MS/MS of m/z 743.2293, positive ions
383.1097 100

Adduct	[2M+Na]+
Formula	C18H15F3N4O
Precursor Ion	C36H30F6N8NaO2+
Rdbe	12
Instrument	Bruker timsTOF Pro 2
Collision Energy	40 eV
Ccs	264.7
